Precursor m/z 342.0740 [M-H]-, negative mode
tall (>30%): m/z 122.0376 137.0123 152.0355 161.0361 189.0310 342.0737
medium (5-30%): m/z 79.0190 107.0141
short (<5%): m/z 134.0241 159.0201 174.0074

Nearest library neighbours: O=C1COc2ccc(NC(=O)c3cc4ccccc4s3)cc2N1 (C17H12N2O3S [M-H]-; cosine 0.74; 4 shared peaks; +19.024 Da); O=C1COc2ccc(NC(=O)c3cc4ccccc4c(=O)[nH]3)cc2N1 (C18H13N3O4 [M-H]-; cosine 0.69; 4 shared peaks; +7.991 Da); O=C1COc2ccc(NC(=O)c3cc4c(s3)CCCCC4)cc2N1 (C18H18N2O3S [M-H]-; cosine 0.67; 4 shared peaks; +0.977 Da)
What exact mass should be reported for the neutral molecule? 343.0804
Possible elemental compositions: C16H13N3O6 (+2.5 ppm), C16H14ClN5O2 (-6.8 ppm), C12H15FN5O4P (-9.6 ppm); 88 CHNOPSFCl formulas within 10 ppm
Give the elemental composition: C16H13N3O6
Main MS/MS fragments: 189.0310 C9H5N2O3-; 161.0361 C8H5N2O2-; 152.0355 C7H6NO3-; 137.0123 C6H3NO3-; 107.0141 C6H3O2-
What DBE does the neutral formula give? 12
Q: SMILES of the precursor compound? COc1ccc([N+](=O)[O-])c(C(=O)Nc2ccc3c(c2)oc(=O)n3C)c1
Which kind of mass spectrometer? Bruker timsTOF Pro 2
Collision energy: stepped 20/40/60 eV
Collision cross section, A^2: 181.9
